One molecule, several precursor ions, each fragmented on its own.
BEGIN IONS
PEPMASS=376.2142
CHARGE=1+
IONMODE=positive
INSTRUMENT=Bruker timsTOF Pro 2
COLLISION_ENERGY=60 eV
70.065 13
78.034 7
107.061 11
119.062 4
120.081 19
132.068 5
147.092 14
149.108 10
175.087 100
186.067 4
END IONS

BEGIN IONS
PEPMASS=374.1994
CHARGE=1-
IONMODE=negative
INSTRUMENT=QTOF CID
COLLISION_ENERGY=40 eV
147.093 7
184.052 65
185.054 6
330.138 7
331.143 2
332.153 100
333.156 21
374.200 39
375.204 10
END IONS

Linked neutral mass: 375.2069 from 376.2142 as [M+H]+; 375.2067 from 374.1994 as [M-H]-
FORMULA	C22H25N5O
FRAGMENTS	from the [M+H]+ precursor, 175.087 C10H11N2O+; 149.108 C9H13N2+; 147.092 C9H11N2+; 107.061 C6H7N2+; 70.065 C4H8N+
SMILES	CC(C)n1nc(-c2ccccc2)cc1NC(=O)c1ccc(N2CCCC2)nc1
